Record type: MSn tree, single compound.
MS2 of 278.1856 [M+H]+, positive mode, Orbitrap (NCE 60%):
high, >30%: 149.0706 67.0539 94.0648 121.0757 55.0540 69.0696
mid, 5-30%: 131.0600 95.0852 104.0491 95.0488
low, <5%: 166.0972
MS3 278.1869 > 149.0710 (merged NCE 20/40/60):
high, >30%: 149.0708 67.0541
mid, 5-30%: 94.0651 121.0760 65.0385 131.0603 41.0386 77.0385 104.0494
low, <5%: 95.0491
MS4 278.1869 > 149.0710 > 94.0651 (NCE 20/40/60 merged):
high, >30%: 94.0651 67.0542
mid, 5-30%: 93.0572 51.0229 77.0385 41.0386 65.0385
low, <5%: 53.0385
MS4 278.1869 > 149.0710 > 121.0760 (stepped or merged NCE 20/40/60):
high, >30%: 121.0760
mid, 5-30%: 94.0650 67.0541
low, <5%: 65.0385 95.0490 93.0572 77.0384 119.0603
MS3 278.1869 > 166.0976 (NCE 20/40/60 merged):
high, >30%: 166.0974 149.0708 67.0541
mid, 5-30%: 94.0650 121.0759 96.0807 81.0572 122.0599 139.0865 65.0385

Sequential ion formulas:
C15H24N3O2+ -(C7H15NO)-> C8H9N2O+ -(C2HNO)-> C6H8N+
C15H24N3O2+ -(C7H15NO)-> C8H9N2O+ -(CO)-> C7H9N2+
C15H24N3O2+ -(C7H12O)-> C8H12N3O+
Composition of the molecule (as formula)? C15H23N3O2. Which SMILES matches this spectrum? C1CC(NC(=O)c2cncnc2C(C)C)CC(C)(C)O1.
